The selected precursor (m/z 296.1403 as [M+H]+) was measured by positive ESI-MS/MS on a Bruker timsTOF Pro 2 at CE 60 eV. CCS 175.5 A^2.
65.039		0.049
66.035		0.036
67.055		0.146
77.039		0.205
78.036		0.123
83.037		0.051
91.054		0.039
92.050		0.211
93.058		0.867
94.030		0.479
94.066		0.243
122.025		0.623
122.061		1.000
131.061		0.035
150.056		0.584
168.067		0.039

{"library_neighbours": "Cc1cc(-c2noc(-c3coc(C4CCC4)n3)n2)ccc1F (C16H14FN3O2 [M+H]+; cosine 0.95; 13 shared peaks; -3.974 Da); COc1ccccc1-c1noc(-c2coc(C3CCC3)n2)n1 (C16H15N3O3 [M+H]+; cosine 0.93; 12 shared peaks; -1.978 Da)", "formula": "C17H17N3O2", "precursor_ion": "C17H18N3O2+", "fragments": "122.061 C7H8NO+; 94.066 C6H8N+; 94.030 C5H4NO+; 93.058 C6H7N+; 92.050 C6H6N+", "rdbe": "11", "smiles": "CCc1ccc(-c2noc(-c3coc(C4CCC4)n3)n2)cc1"}
